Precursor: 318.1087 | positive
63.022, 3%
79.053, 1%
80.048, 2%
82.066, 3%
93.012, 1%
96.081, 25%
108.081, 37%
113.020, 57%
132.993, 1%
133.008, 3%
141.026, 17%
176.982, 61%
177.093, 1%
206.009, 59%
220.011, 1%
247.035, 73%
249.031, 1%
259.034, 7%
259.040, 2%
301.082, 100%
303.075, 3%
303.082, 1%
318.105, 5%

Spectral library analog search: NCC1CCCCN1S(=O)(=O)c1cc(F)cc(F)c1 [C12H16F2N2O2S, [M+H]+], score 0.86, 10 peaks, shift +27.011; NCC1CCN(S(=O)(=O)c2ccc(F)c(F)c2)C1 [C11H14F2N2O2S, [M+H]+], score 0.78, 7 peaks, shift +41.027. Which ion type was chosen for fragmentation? [M+NH4]+. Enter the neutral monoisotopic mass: 300.0744. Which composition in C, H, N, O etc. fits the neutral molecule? C13H14F2N2O2S. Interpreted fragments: 301.082 C13H15F2N2O2S+; 247.035 C9H9F2N2O2S+; 206.009 C7H6F2NO2S+; 176.982 C6H3F2O2S+; 113.020 C6H3F2+; 108.081 C7H10N+; 96.081 C6H10N+; 82.066 C5H8N+. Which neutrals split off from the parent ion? H3N (ammonia from the adduct) to 301.082. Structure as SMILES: N#CCCN(CC1CC1)S(=O)(=O)c1cccc(F)c1F. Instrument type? Bruker timsTOF Pro 2. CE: stepped 20/40/60 eV. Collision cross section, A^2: 168.0.
